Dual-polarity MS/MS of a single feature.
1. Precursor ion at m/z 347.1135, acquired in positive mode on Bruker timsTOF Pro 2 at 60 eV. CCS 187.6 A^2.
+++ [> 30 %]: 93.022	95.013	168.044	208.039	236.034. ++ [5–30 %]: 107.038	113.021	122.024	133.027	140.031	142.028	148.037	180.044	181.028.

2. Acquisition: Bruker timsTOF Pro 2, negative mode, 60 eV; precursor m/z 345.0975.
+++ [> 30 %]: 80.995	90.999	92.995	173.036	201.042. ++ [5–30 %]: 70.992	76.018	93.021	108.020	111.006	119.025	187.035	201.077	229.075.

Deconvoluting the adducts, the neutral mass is 346.1062 from 347.1135 as [M+H]+, 346.1048 from 345.0975 as [M-H]-.
1. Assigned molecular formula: C14H14F4N4O2
2. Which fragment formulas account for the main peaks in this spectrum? from the [M-H]- precursor, 201.042 C9H5N4O2-; 111.006 C3H2F3O-; 108.020 C4H2N3O-; 92.995 C3F3-; 80.995 C2F3-
3. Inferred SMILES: CCn1cc(NC(=O)c2ccc(OCC(F)(F)C(F)F)nc2)cn1
